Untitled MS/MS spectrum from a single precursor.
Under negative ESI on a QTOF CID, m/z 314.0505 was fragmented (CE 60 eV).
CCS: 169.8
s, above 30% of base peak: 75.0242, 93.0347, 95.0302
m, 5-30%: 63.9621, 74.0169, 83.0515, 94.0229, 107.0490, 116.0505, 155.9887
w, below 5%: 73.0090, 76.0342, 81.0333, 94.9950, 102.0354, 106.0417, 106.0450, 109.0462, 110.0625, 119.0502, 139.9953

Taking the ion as [M-H]-, the neutral mass is 314.0505 + 1.0073 = 315.0578 Da.
Formula: C13H14FNO5S, +0.3 ppm, RDBE 7 (one of 61 candidates at 10 ppm).
Product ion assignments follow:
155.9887 C6H4O3S-, loss of C7H9FNO2
95.0302 C6H4F-, loss of C7H9NO5S
94.0229 C6H3F-, loss of C7H10NO5S
93.0347 C6H5O-, loss of C7H8FNO4S
83.0515 C5H7O-, loss of C8H6FNO4S
81.0333 C5H5O-, loss of C8H8FNO4S
75.0242 C6H3-, loss of C7H10FNO5S
63.9621 O2S-, loss of C13H13FNO3
Proposed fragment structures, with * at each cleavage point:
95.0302 *c1ccc(*)c(F)c1
94.0229 *c1ccc(*)c(F)c1
Our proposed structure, O=C(O)c1ccc(S(=O)(=O)N2CC(O)(C3CC3)C2)c(F)c1, matches the formula C13H14FNO5S.
